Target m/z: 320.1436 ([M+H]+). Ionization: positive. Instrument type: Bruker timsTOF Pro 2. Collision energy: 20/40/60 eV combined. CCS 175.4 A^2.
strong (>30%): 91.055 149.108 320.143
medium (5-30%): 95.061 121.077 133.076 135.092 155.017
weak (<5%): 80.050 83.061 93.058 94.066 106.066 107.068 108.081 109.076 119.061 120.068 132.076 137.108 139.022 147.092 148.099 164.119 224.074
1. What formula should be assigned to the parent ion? C16H22N3O2S+
2. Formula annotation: C16H21N3O2S
3. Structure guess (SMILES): Cc1ccc(S(=O)(=O)N2CCCCC2c2cc(C)n[nH]2)cc1
